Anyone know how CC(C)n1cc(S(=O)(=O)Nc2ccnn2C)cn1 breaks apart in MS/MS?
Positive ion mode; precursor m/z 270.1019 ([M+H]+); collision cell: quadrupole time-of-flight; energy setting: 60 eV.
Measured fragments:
- 69.045   26 "C3H5N2+"
- 79.029   2 "C4H3N2+"
- 96.056   100 "C4H6N3+"
- 114.996   3 "C3H3N2OS+"
- 130.991   7 "C3H3N2O2S+"
